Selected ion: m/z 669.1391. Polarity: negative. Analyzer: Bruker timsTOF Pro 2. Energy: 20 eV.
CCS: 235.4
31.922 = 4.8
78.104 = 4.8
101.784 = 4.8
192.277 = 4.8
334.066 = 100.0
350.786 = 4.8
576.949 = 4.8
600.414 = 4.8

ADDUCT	[2M-H]-
FORMULA	C17H15ClFNO3
